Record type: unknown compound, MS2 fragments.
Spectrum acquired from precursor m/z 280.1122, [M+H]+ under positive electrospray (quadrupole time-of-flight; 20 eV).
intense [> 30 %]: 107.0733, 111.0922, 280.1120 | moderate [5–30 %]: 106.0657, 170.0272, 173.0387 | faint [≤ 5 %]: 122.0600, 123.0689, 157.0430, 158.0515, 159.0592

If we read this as [M+H]+, the neutral should be 280.1122 - 1.0073 = 279.1049 Da.
10 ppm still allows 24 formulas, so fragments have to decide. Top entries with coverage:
C10H18FN3O3S -1.3 ppm, 100%
C11H11F2N7 +1.9 ppm, 93%
C13H17N3O2S +2.8 ppm, 100%
Result: C13H17N3O2S (+2.8 ppm, RDBE 7). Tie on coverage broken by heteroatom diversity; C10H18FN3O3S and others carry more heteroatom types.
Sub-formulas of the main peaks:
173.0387 C6H9N2O2S+, loss of C7H9N
170.0272 C7H8NO2S+, loss of C6H10N2
111.0922 C6H11N2+, loss of C7H7NO2S
107.0733 C7H9N+, loss of C6H9N2O2S
106.0657 C7H8N+, loss of C6H10N2O2S
Each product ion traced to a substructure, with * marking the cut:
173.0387 *S(=O)(=O)c1cn(CCC)cn1
170.0272 *S(=O)(=O)Nc1cccc(C)c1
111.0922 *c1cn(CCC)cn1
107.0733 *Nc1cccc(C)c1
Best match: CCCn1cnc(S(=O)(=O)Nc2cccc(C)c2)c1 [C13H17N3O2S]
